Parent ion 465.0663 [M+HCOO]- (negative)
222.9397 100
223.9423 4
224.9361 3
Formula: C17H22Cl2N2O4S
Smiles: CS(=O)(=O)c1cc(C(=O)NCCCN2CCCCCC2=O)c(Cl)cc1Cl
Instrument: Bruker timsTOF Pro 2
Collision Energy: 40 eV
Ccs: 201.1
